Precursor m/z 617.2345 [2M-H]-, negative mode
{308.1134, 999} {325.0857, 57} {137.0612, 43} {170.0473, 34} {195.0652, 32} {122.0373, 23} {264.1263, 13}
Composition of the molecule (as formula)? C15H19NO6. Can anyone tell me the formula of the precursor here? C30H37N2O12-. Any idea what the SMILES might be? COc1cc(C)ccc1OCC(=O)N1CCOCC1C(=O)O. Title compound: 4-[2-(2-methoxy-4-methylphenoxy)acetyl]morpholine-3-carboxylic acid. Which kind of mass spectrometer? Bruker timsTOF Pro 2. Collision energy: 20 eV. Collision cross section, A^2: 250.6.
